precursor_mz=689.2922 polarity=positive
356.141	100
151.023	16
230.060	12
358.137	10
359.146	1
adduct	[2M+Na]+
formula	C17H23N3O2S
precursor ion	C34H46N6NaO4S2+
instrument	Bruker timsTOF Pro 2
collision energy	60 eV
ccs	269.3
